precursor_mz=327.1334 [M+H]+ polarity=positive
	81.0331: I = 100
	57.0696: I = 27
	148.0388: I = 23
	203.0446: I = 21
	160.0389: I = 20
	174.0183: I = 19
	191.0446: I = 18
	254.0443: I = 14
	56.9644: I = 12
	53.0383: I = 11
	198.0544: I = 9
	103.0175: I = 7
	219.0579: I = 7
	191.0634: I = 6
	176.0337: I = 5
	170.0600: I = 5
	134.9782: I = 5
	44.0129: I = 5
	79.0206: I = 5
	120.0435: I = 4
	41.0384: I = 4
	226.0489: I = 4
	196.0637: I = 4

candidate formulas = C18H18N2O4 (-1.6 ppm), C10H20ClFN6O3 (-2.5 ppm), C9H17F3N8S (+3.8 ppm), C11H23FN4O2S2 (+4.5 ppm); 27 CHNOPSFCl formulas within 5 ppm
formula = C18H18N2O4
smiles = CC(C)CNC(=O)c1ccc2c(c1)C(=O)N(Cc1ccco1)C2=O
instrument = Orbitrap ID-X
collision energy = 60% (normalized)
